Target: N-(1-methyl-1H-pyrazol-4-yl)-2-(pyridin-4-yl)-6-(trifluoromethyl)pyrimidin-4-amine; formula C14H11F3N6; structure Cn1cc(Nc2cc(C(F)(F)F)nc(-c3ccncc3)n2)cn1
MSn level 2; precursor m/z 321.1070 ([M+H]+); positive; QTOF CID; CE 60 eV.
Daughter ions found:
strong (>30%): 105.0452
medium (5-30%): 79.0424 213.0519 225.0519 251.0548 253.0702 265.0698 277.0701
Ion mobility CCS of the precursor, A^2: 178.5
